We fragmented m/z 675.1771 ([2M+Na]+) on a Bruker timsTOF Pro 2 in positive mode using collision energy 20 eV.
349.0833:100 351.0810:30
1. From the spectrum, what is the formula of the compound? C17H15ClN4O
2. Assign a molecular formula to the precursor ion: C34H30Cl2N8NaO2+
